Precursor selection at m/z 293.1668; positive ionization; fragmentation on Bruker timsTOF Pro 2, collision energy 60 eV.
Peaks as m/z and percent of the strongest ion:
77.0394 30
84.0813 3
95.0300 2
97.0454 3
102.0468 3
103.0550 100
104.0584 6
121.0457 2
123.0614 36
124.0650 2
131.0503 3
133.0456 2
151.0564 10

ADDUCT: [M+H]+
NEUTRAL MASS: 292.1587
PRECURSOR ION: C16H22FN2O2+
FRAGMENTS: 151.0564 C9H8FO+; 123.0614 C8H8F+; 102.0468 C8H6+; 97.0454 C6H6F+; 84.0813 C5H10N+
FORMULA: C16H21FN2O2
RDBE: 7
GROUPS: amide; primary amine; benzene ring; aryl fluoride
SMILES: N(C(=O)CC1CCC(N)C1)C1CCOc2c(F)cccc21
